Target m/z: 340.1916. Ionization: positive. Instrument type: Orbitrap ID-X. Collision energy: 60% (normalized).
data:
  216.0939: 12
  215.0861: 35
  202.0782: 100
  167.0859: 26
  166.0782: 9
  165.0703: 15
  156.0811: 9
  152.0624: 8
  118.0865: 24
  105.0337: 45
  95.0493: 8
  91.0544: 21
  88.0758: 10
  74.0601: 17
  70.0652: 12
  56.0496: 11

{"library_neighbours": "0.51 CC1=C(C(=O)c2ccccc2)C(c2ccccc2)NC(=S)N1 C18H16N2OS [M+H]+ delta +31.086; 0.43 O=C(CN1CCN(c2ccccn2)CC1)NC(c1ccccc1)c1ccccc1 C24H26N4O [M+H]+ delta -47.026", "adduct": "[M+H]+", "formula": "C21H25NO3", "fragments": "215.0861 C17H11+; 202.0782 C16H10+; 167.0859 C13H11+; 165.0703 C13H9+; 118.0865 C5H12NO2+; 105.0337 C7H5O+; 91.0544 C7H7+; 74.0601 C3H8NO+", "smiles": "OCCN(CC#CCC(O)(c1ccccc1)c1ccccc1)CCO", "name": "5-[bis(2-hydroxyethyl)amino]-1,1-diphenylpent-3-yn-1-ol"}
